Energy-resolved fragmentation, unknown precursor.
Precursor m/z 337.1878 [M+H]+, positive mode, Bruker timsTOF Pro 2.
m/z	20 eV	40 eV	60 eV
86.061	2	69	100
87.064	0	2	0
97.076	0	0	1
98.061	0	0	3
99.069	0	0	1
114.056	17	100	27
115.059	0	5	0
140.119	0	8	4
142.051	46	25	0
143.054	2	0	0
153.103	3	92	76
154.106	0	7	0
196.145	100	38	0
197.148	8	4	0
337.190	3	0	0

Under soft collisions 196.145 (C10H18N3O+) leads; under hard collisions 86.061 (C4H8NO+) leads.
Question: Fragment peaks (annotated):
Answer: 196.145 C10H18N3O+, 153.103 C8H13N2O+, 142.051 C6H8NO3+, 114.056 C5H8NO2+, 86.061 C4H8NO+
Question: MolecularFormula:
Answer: C16H24N4O4
Question: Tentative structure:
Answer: CCc1nnc(C2CCCN(C(=O)CN3CCOCC3=O)C2C)o1
